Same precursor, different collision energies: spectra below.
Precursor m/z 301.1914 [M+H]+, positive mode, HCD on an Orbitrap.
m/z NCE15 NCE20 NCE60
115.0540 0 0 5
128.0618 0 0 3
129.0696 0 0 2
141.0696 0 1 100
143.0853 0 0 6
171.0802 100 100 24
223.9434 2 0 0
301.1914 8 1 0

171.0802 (C12H11O+) dominates at low energy and 141.0696 (C11H9+) at high energy.
FORMULA: C18H24N2O2
NAME: N-[(2-methoxynaphthalen-1-yl)methyl]-2-(morpholin-4-yl)ethanamine
SMILES: COc1ccc2ccccc2c1CNCCN1CCOCC1
